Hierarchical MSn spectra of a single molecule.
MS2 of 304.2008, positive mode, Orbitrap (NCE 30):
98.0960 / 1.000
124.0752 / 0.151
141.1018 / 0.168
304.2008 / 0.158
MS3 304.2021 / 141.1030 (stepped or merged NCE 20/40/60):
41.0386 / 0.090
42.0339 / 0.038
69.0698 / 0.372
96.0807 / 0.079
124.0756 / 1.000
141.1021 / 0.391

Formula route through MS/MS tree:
C17H26N3O2+, minus C10H13NO gives C7H13N2O+
Ion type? [M+H]+
Formula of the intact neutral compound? C17H25N3O2
2D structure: C(=O)(CN1CCCCC1)NN=Cc1ccc(OCCC)cc1
